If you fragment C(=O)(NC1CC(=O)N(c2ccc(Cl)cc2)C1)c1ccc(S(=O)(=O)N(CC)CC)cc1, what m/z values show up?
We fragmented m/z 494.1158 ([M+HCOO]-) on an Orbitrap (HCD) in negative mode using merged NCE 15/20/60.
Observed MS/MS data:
Mz: 448.1103 ab: 1.000 assignment: C21H23ClN3O4S-; Mz: 41.9980 ab: 0.256 assignment: CNO-; Mz: 192.0211 ab: 0.185; Mz: 184.0426 ab: 0.081; Mz: 255.0801 ab: 0.054 assignment: C11H15N2O3S-; Mz: 136.0430 ab: 0.041; Mz: 139.9929 ab: 0.032; Mz: 117.0211 ab: 0.031; Mz: 150.0107 ab: 0.027; Mz: 126.0109 ab: 0.020
